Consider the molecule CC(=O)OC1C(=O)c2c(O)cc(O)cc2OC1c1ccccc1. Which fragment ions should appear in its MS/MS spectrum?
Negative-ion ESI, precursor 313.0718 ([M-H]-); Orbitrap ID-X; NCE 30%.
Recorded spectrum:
intense [30-100%]	253.0495
moderate [5-30%]	271.0602 313.0708
faint [0-5%]	225.0549 298.0477
